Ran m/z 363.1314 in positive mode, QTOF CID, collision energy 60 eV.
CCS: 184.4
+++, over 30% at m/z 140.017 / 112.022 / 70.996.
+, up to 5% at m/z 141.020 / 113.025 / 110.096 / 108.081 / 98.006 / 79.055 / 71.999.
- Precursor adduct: [M+H]+
- Which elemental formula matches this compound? C17H22N4OS2
- Please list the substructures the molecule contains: amide, secondary amine, piperidine, thiazole
- Predicted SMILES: Cc1nc(C)c(C(=O)N(Cc2nccs2)C2CC23CCNCC3)s1
